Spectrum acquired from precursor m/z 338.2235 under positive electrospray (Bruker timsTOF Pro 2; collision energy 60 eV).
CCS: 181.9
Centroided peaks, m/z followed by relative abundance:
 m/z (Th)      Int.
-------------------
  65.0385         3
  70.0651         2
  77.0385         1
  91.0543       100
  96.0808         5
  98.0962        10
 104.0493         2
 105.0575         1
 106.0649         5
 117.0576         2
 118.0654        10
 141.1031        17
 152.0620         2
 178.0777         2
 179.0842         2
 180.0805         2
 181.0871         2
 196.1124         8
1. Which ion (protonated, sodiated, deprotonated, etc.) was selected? [M+H]+
2. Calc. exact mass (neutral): 337.2154
3. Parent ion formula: C21H28N3O+
4. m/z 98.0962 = C6H12N+
5. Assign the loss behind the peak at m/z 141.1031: C14H15N
6. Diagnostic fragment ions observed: 91.0543 = benzyl/tropylium
7. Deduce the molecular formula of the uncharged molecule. C21H27N3O
8. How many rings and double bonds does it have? 10
9. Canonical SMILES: CN1CCC(NC(=O)CN(Cc2ccccc2)c2ccccc2)CC1
